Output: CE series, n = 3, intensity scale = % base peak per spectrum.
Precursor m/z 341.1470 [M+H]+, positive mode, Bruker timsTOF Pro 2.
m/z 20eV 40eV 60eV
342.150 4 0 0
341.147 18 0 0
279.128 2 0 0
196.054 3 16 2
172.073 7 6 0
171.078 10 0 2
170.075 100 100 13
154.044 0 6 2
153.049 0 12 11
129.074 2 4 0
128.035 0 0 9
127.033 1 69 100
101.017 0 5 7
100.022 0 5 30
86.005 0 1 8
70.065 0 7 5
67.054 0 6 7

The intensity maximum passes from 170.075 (C7H12N3S+) at low energy to 127.033 (C5H7N2S+) at high energy.
FRAGMENTS	196.054 C8H10N3OS+, 170.075 C7H12N3S+, 153.049 C7H9N2S+, 127.033 C5H7N2S+
FORMULA	C15H24N4OS2
SMILES	CCSC1CCC(NC(=O)N2CCN(c3nccs3)CC2)C1
